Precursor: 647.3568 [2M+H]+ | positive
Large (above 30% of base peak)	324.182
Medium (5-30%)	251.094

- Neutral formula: C18H21N5O
- What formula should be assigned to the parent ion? C36H43N10O2+
- Peak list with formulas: 324.182 C18H22N5O+; 251.094 C14H11N4O+
- Tentative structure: CCN(CC)C(=O)c1ccc(NCc2cnc3ccnn3c2)cc1
- Instrument: Bruker timsTOF Pro 2
- Collision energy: 20 eV
- CCS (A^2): 236.2
